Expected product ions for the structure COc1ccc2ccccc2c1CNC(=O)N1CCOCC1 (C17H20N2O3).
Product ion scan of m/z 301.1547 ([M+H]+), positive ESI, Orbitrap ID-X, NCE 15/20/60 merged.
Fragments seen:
42.0337(7)
70.0284(60)
114.0547(100)
115.0540(8)
128.0618(3)
141.0697(55)
143.0813(57)
161.0918(3)
171.0802(80)
301.1545(5)
